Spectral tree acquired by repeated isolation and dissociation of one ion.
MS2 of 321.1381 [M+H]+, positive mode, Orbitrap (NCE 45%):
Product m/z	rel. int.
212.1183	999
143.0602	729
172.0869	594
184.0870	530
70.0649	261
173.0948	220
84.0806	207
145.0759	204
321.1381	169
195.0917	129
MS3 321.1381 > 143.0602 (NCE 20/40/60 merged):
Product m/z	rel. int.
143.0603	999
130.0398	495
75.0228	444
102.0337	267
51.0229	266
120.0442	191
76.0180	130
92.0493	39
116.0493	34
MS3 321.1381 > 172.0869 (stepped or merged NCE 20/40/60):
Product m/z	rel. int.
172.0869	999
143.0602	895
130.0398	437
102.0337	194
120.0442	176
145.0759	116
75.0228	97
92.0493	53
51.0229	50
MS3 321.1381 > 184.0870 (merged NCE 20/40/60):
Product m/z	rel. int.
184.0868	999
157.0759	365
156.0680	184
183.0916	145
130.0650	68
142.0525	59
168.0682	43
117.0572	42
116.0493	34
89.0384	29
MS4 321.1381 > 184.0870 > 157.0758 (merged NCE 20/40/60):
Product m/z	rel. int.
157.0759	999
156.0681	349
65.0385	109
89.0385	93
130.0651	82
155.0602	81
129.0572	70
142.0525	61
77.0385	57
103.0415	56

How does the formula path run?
C15H21N4O2S+ -(C6H14N2O2S)-> C9H7N2+
C15H21N4O2S+ -(C5H11NO2S)-> C10H10N3+
C15H21N4O2S+ -(C4H11NO2S)-> C11H10N3+ -(CHN)-> C10H9N2+
{"formula": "C15H20N4O2S", "smiles": "Cc1nc2ccccc2nc1N1CCC(N(C)S(C)(=O)=O)C1"}
